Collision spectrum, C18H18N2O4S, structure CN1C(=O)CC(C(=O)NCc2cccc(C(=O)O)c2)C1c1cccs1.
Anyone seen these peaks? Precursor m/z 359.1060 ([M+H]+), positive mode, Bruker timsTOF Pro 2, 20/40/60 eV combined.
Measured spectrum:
{97.0111, 20} [C5H5S+];{98.0607, 10} [C5H8NO+];{119.0496, 24} [C8H7O+];{121.0117, 14} [C7H5S+];
{123.0274, 85} [C7H7S+];{126.0379, 35} [C6H8NS+];{135.0452, 42} [C8H7O2+];{149.0057, 12} [C8H5OS+];
{151.0228, 14} [C8H7OS+];{180.0490, 29} [C9H10NOS+];{182.0646, 100} [C9H12NOS+];{208.0436, 92} [C10H10NO2S+];
{230.0832, 9};{328.0642, 57} [C17H14NO4S+];{341.0960, 84} [C18H17N2O3S+];{359.1060, 20} [C18H19N2O4S+]
